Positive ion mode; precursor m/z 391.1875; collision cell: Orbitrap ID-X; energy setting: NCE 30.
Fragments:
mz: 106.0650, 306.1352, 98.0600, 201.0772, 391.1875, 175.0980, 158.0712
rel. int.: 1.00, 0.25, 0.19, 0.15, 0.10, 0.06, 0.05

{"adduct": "[M+H]+", "formula": "C21H22N6O2", "groups": "lactam, urea, benzene ring, pyridine, imidazole", "smiles": "O=C(NCc1ccc(-n2ccnc2)nc1)Nc1ccc(CN2CCCC2=O)cc1"}
